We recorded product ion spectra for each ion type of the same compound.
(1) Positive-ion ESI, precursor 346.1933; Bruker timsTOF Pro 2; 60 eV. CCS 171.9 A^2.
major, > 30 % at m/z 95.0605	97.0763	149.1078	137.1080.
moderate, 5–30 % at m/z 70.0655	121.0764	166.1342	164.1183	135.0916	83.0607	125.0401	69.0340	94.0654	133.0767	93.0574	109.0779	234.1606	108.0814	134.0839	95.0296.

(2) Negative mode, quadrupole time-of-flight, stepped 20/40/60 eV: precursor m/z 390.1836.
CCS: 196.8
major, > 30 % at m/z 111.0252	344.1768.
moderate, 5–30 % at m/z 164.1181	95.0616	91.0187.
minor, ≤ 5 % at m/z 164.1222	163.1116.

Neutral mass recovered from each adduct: 345.1860 from 346.1933 as [M+H]+; 345.1854 from 390.1836 as [M+HCOO]-.
Formula: C19H24FN3O2
Fragments: from the [M+H]+ precursor, 149.1078 C9H13N2+; 121.0764 C7H9N2+; 97.0763 C5H9N2+; 95.0605 C5H7N2+; 70.0655 C4H8N+
Smiles: Cc1cc(C2CCCN(C(=O)CCCOc3cccc(F)c3)C2)n[nH]1
